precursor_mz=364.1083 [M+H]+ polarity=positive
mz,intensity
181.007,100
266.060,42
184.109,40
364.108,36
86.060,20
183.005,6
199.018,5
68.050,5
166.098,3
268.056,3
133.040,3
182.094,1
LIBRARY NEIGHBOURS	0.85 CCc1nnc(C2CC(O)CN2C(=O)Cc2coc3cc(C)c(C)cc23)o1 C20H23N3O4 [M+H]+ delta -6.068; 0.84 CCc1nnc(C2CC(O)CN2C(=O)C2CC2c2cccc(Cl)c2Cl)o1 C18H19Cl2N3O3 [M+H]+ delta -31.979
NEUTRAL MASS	363.1001
FORMULA	C15H17N5O4S
SMILES	CCc1noc(C2CC(O)CN2S(=O)(=O)c2c[nH]c3ncccc23)n1
INSTRUMENT	Bruker timsTOF Pro 2
COLLISION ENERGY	20 eV
CCS	181.9
